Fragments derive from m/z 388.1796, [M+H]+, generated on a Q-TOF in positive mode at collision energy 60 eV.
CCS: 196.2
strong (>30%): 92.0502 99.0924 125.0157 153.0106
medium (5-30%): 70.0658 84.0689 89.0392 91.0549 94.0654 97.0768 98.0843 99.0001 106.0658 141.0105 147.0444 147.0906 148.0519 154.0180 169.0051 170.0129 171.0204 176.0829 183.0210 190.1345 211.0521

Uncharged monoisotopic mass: 387.1714. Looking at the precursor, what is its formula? C21H27ClN3O2+. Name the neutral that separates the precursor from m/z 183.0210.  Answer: C12H19N3. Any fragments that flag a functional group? 125.0157 = chlorobenzyl, 91.0549 = benzyl/tropylium. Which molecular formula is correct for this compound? C21H26ClN3O2. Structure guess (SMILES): Clc1cc(CCN2CCN(Cc3cccnc3)CC2)cc2c1OCCCO2.
